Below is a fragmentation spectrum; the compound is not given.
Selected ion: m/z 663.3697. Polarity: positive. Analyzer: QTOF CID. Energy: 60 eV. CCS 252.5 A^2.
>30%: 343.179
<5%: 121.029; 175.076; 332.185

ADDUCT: [2M+Na]+
FORMULA: C18H25FN2O2
SMILES: CC(CC(=O)NCCC(=O)N1CCCCC1)c1ccccc1F
